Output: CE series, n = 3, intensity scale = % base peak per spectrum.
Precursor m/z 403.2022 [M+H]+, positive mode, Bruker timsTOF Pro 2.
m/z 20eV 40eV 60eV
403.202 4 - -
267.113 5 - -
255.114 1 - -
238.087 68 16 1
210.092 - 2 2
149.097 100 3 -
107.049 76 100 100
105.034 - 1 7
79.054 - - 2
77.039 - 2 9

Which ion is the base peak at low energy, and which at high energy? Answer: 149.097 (C10H13O+) and 107.049 (C7H7O+), respectively.
Formula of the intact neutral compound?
C25H26N2O3
In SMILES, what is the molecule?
Cc1ccc(C(=O)NCc2ccc(OC(C)C)cc2)cc1NC(=O)c1ccccc1
